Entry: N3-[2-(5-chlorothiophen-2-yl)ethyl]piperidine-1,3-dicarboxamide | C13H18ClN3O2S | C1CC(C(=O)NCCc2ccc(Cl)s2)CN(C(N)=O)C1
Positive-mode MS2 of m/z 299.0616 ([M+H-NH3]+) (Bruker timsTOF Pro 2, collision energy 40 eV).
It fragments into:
# minor [below 5%]
82.065
# intermediate [5-30%]
109.010 / 110.019 / 112.076 / 144.989
# dominant [above 30% of base peak]
84.081
CCS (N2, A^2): 160.6
